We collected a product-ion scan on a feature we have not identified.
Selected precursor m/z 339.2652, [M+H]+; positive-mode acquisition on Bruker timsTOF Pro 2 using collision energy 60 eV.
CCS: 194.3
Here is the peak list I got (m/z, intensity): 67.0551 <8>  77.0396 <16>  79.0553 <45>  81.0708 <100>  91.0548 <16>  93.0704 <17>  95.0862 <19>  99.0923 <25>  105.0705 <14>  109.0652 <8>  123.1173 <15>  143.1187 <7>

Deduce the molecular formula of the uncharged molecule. C19H34N2O3. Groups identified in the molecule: amide; alcohol; tertiary amine; piperazine. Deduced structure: CCOCC(O)CN1CCN(C(=O)C2C(C=C(C)C)C2(C)C)CC1.
